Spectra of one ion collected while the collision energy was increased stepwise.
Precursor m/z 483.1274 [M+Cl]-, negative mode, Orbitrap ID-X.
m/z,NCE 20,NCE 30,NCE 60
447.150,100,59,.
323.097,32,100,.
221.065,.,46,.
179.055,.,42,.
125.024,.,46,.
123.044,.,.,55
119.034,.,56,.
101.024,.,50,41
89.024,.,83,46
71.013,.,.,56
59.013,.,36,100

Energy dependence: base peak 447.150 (C19H27O12-) at low CE -> 59.013 (C2H3O2-) at high CE.
FRAGMENTS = 447.150 C19H27O12-, 323.097 C12H19O10-, 221.065 C8H13O7-, 179.055 C6H11O6-, 125.024 C6H5O3-, 119.034 C4H7O4-, 101.024 C4H5O3-, 89.024 C3H5O3-
FORMULA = C19H28O12
CLASS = Organic oxygen compounds / Organooxygen compounds
SMILES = Cc1cc(O)cc(OC2OC(COC3OC(CO)C(O)C(O)C3O)C(O)C(O)C2O)c1
NAME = Orcinol gentiobioside
MAIN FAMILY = Hypoxidaceae
